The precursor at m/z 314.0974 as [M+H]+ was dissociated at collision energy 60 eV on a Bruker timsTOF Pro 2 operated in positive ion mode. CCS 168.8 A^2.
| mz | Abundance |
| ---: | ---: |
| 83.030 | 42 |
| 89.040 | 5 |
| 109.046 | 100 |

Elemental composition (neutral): C13H16FN3O3S
SMILES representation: CCC(NS(=O)(=O)c1ccc(F)c(C)c1)c1noc(C)n1
